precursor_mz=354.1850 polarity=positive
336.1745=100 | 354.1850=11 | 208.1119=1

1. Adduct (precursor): [M+H]+
2. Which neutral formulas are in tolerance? C15H21F2N7O (+0.4 ppm), C25H23NO (-0.7 ppm), C17H25ClFN5 (-1.5 ppm), C15H29FNO5P (+2.8 ppm), C10H21F6N7 (+4.1 ppm); 23 CHNOPSFCl formulas within 5 ppm
3. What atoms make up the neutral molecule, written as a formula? C25H23NO
4. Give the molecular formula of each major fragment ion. 336.1745 C25H22N+
5. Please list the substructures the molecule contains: alcohol, secondary amine, benzene ring, pyrrolidine
6. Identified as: (R)-DI-2-NAPHTHYLPROLINOL
7. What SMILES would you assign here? c1ccc2cc(C(O)(c3ccc4ccccc4c3)C3CCCN3)ccc2c1
8. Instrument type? Orbitrap ID-X
9. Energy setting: NCE 15
